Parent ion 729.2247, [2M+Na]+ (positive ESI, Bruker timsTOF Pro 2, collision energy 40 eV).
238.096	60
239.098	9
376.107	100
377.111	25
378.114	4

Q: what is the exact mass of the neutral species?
353.1176
Elemental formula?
C19H16FN3O3
Structure, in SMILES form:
Cc1nnc(C2Cc3ccccc3CN2C(=O)c2c(O)cccc2F)o1
